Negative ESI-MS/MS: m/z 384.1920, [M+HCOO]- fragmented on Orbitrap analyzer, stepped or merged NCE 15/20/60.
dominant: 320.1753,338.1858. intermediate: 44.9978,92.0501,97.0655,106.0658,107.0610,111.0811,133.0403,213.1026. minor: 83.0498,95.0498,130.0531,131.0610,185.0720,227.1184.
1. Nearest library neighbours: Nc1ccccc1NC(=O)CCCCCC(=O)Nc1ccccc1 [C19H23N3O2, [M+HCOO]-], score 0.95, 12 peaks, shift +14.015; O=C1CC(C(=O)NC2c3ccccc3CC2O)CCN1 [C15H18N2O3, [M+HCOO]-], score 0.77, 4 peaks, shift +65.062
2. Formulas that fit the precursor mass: C12H29N5O4S (-0.7 ppm), C20H25N3O2 (-2.6 ppm), C13H30FN5S2 (+3.3 ppm), C13H30N3O5P (+4.4 ppm); 14 CHNOPSFCl formulas within 5 ppm
3. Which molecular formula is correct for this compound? C20H25N3O2
